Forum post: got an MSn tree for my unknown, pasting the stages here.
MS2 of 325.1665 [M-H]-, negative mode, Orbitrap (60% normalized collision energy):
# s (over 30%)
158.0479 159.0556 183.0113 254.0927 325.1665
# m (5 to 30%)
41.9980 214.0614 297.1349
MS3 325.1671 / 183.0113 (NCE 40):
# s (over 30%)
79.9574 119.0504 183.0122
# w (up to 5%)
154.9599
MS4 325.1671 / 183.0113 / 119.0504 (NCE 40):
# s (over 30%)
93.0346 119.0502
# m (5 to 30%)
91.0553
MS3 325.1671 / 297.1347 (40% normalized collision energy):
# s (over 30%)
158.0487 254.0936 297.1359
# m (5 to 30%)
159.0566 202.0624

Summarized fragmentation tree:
C18H21N4O2-, minus C2H4 gives C16H17N4O2-
- Proposed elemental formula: C18H22N4O2
- Candidate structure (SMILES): Cc1ccc2c(=O)c(C(=O)N3CCC(N4CCCC4)C3)c[nH]c2n1
